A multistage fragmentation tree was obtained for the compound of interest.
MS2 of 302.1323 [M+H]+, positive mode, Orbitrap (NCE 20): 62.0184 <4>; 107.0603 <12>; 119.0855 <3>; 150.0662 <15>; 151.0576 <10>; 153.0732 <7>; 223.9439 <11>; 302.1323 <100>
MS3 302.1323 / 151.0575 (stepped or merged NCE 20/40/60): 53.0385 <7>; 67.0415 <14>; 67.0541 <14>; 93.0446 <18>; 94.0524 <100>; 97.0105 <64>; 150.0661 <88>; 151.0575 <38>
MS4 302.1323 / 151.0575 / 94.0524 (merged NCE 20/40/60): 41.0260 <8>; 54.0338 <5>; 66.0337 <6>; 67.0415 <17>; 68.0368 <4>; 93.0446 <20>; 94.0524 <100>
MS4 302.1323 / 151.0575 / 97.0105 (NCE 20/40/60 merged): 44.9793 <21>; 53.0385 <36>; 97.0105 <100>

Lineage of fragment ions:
C16H20N3OS+, minus C7H9N3O gives C9H11S+, minus C4H6 gives C5H5S+
1. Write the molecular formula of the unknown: C16H19N3OS
2. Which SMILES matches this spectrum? C(=O)(NCCc1cncnc1)C1(c2cccs2)CCCC1
